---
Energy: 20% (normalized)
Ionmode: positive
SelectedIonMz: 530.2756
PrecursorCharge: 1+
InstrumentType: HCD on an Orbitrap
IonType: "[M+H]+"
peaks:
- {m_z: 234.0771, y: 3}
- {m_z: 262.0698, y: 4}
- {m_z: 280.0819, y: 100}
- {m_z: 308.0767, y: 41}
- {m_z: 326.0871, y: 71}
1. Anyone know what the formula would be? C29H39NO8
2. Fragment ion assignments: 326.0871 C14H16NO8+; 308.0767 C14H14NO7+; 280.0819 C13H14NO6+
3. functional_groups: carboxylic acid, lactam, phenol, methoxy, benzene ring, prenyl
4. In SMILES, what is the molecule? COc1cc2c(c(O)c1OCC=C(C)CCC=C(C)CCC=C(C)C)CN(C(CCC(=O)O)C(=O)O)C2=O
